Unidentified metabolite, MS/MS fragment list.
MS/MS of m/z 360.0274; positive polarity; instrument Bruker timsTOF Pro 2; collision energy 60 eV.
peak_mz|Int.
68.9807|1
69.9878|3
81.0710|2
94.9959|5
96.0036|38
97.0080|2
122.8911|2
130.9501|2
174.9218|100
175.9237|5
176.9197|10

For [M+H]+ the neutral molecule weighs 360.0274 - 1.0073 = 359.0201.
Allowing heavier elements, C14H18BrNO3S fits at +2.9 ppm (RDBE 6).
Fragment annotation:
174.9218 C5H4BrS+, loss of C9H15NO3
96.0036 C5H4S+, loss of C9H15BrNO3
94.9959 C5H3S+, loss of C9H16BrNO3
Cleaved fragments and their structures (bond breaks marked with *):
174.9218 *Cc1csc(Br)c1
96.0036 *Cc1csc(*)c1
94.9959 *Cc1csc(*)c1
Output: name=3-{[(5-bromothiophen-3-yl)methyl](methyl)carbamoyl}cyclohexane-1-carboxylic acid; formula=C14H18BrNO3S; smiles=OC(=O)C1CCCC(C(=O)N(C)Cc2csc(Br)c2)C1
